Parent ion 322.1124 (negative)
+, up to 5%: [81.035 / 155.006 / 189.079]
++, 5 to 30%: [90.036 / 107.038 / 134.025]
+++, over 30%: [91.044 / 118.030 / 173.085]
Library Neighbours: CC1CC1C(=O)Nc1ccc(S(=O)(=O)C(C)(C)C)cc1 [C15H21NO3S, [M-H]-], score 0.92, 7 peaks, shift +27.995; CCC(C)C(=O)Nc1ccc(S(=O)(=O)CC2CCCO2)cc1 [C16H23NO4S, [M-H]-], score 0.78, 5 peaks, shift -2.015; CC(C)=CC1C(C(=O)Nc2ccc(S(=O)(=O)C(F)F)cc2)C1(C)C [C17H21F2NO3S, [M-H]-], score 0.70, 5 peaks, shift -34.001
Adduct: [M-H]-
Formula: C16H21NO4S
Fragments: 173.085 C11H11NO-, 118.030 C7H4NO-, 91.044 C6H5N-, 90.036 C6H4N-, 81.035 C5H5O-
Groups: amide; sulfone; benzene ring
Smiles: CC1CC1C(=O)Nc1ccc(S(=O)(=O)CC2CCCO2)cc1
Name: 2-methyl-N-{4-[(oxolan-2-yl)methanesulfonyl]phenyl}cyclopropane-1-carboxamide
Instrument: Bruker timsTOF Pro 2
Collision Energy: 60 eV
Ccs: 181.7
